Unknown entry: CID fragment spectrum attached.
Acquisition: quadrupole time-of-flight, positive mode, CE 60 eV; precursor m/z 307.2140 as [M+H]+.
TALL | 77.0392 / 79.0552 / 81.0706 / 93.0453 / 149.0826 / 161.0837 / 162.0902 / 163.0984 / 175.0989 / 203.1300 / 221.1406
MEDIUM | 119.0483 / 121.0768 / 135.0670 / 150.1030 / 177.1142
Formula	C16H26N4O2
Smiles	c1(NC2CC(OC)C2(C)C)cc(N2CCCC2CO)ncn1
